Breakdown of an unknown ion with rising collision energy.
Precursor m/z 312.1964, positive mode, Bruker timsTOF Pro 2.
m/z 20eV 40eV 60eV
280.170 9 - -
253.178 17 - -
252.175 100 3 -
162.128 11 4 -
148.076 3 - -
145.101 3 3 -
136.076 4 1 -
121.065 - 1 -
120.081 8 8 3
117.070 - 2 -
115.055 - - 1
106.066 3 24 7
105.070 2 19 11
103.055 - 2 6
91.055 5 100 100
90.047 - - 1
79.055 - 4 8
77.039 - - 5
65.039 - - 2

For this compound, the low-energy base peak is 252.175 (C18H22N+) and the high-energy base peak is 91.055 (C7H7+).
- Determine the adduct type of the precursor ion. [M+H]+
- Molecular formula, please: C20H25NO2
- Identify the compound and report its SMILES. c1ccc(C(CNC(=O)C(OC)c2ccccc2)C(C)C)cc1
